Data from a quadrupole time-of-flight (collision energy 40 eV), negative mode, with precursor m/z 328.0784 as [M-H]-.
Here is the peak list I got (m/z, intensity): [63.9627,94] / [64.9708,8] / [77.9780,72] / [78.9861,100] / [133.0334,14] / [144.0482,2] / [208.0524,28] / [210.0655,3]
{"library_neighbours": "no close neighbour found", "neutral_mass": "329.0852", "formula": "C15H20ClNO3S", "smiles": "C(C)C(NC(=O)CS(=O)(=O)CC=CC)c1ccc(Cl)cc1"}
